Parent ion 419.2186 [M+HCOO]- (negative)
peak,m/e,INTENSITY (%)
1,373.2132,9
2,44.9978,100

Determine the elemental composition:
C21H30N2O4
Can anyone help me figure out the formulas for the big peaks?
373.2132 C21H29N2O4-
DBE:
8
Give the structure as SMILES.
COc1ccc(C(=O)N2CCCC2C(=O)NCC2CCOC2C(C)C)cc1
Instrument:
Orbitrap ID-X
Energy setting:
NCE 20
